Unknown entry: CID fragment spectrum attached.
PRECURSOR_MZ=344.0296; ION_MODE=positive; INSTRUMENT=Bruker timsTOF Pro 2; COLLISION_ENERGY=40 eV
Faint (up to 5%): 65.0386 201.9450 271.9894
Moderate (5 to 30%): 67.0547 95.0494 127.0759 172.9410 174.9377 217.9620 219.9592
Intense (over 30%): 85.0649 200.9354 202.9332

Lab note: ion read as [M+H]+, so M = 344.0296 - 1.0073 = 343.0223 Da.
Allowing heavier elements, C14H15BrFNO3 fits at +1.1 ppm (RDBE 7).
Consistent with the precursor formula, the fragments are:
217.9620 C7H6BrFNO+, loss of C7H10O2
200.9354 C7H3BrFO+, loss of C7H13NO2
172.9410 C6H3BrF+, loss of C8H13NO3
127.0759 C7H11O2+, loss of C7H5BrFNO
95.0494 C6H7O+, loss of C8H9BrFNO2
85.0649 C5H9O+, loss of C9H7BrFNO2
67.0547 C5H7+, loss of C9H9BrFNO3
Fragment-to-structure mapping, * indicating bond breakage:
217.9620 *NC(=O)c1cc(F)ccc1Br
200.9354 *C(=O)c1cc(F)ccc1Br
172.9410 *c1cc(F)ccc1Br
127.0759 *C(CC(=O)OC)C1CC1
Pretty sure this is methyl 3-[(2-bromo-5-fluorophenyl)formamido]-3-cyclopropylpropanoate, C14H15BrFNO3, SMILES C(=O)(NC(CC(=O)OC)C1CC1)c1cc(F)ccc1Br.
